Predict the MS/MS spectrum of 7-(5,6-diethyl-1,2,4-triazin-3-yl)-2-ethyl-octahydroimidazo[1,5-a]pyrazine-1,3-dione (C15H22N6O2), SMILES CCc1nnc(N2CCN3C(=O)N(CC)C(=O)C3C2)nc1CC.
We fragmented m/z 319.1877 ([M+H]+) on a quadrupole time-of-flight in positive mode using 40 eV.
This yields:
68.0496 16.1 = C4H6N+
69.0448 3.6 = C3H5N2+
83.0606 6.7 = C4H7N2+
110.0712 5.9 = C5H8N3+
124.0876 20.4 = C6H10N3+
138.1032 3.1 = C7H12N3+
139.0509 3.5 = C6H7N2O2+
153.1141 23.0 = C7H13N4+
155.0820 4.4 = C7H11N2O2+
164.1069 7.3
165.1141 22.1 = C8H13N4+
167.0823 35.9 = C8H11N2O2+
177.1140 5.9 = C9H13N4+
179.1299 100.0 = C9H15N4+
209.1039 3.2
218.1403 11.5 = C11H16N5+
220.1560 19.0 = C11H18N5+
246.1351 15.4 = C12H16N5O+
319.1884 14.8 = C15H23N6O2+
